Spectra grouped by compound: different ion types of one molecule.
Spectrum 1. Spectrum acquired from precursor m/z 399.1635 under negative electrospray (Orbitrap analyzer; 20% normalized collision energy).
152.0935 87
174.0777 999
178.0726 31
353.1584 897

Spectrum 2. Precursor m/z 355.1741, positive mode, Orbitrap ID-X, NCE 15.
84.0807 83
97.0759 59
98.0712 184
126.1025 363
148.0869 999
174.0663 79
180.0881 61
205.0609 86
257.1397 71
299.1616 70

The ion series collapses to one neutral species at 354.1653 from 399.1635 as [M+HCOO]-, 354.1668 from 355.1741 as [M+H]+.
1. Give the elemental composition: C15H18N10O
2. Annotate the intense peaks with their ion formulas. from the [M+HCOO]- precursor, 353.1584 C15H17N10O-, 178.0726 C7H8N5O-, 174.0777 C8H8N5-, 152.0935 C6H10N5-
3. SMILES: Cc1nnnn1-c1cccc(NC(=O)NC2CCc3nnnn3CC2)c1
